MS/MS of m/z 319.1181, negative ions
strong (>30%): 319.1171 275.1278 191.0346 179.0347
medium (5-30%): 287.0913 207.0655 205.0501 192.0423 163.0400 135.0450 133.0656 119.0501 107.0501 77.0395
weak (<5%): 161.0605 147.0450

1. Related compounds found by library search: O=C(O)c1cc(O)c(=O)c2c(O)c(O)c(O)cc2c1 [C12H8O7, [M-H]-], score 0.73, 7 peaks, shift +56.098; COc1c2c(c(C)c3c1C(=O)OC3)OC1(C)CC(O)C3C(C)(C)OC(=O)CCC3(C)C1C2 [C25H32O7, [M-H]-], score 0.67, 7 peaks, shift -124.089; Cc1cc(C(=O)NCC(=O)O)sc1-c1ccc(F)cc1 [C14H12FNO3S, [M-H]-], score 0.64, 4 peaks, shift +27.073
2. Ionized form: [M-H]-
3. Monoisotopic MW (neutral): 320.1260
4. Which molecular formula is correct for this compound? C17H20O6
5. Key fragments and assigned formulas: 287.0913 C16H15O5-, 275.1278 C16H19O4-, 205.0501 C11H9O4-, 192.0423 C10H8O4-, 191.0346 C10H7O4-, 179.0347 C9H7O4-, 135.0450 C8H7O2-, 119.0501 C8H7O-
6. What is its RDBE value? 8
7. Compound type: Organoheterocyclic compounds > Isocoumarans > Isobenzofuranones
8. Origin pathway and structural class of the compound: Polyketides > Cyclic polyketides > Phthalide derivatives
9. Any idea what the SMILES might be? COc1c(C)c2c(c(O)c1CC=C(C)CCC(=O)O)C(=O)OC2
10. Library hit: mycophenolic acid
11. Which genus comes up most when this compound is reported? Penicillium
12. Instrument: Orbitrap ID-X, MSn scans merged into one pseudo-MS2
13. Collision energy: stepped or merged NCE 20/30/40/60
